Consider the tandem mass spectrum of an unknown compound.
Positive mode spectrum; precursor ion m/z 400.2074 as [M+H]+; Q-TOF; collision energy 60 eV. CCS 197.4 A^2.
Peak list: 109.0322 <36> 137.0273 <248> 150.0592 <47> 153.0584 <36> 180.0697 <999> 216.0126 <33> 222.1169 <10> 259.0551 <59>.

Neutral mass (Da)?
399.1992
What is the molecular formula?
C19H30FN3O3S
Predicted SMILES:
CC(C)N(CCN1CCCCCC1)C(=O)c1ccc(F)c(NS(C)(=O)=O)c1
